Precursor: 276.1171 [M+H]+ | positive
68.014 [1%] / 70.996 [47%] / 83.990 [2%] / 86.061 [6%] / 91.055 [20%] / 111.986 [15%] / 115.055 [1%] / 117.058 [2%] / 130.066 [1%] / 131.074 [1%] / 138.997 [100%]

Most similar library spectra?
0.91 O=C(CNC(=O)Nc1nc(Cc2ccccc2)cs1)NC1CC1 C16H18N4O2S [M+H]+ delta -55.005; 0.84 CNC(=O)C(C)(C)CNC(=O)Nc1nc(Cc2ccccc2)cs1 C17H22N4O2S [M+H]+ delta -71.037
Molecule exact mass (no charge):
275.1092
Which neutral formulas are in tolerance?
C11H18FN3O2S (-2.0 ppm), C14H17N3OS (+2.1 ppm), C11H15F6N (-3.8 ppm); 25 CHNOPSFCl formulas within 10 ppm
Formula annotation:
C14H17N3OS
Fragment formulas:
138.997 C5H3N2OS+; 111.986 C4H2NOS+; 91.055 C7H7+; 86.061 C4H8NO+
SMILES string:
CCN(C)C(=O)Nc1nc(Cc2ccccc2)cs1
Instrument:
Bruker timsTOF Pro 2
Collision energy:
60 eV
Collision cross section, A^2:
164.7
